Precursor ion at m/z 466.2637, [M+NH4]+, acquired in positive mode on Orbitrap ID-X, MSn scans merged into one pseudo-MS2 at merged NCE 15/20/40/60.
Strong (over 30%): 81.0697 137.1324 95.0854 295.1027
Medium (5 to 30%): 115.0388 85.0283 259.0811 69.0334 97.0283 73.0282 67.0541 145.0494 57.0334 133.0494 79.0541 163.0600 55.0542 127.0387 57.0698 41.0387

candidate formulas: C17H36Cl2F2N6O (+0.7 ppm), C21H36O10 (-2.2 ppm), C24H39Cl2FO2 (-2.8 ppm), C16H33FN10S2 (-3.7 ppm), C13H37ClN10OS2 (+3.8 ppm); 72 CHNOPSFCl formulas within 5 ppm
formula: C21H36O10
precursor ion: C21H40NO10+
fragments: 295.1027 C11H19O9+; 259.0811 C11H15O7+; 137.1324 C10H17+; 115.0388 C5H7O3+; 95.0854 C7H11+; 85.0283 C4H5O2+; 81.0697 C6H9+; 69.0334 C4H5O+
class: Fatty acyl glycosides
np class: Terpenoids / Monoterpenoids
smiles: C=CC(C)(CCC=C(C)C)OC1OC(COC2OCC(O)C(O)C2O)C(O)C(O)C1O
name: (R)-Linalyl beta-vicianoside
reported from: Vincetoxicum mongolicum
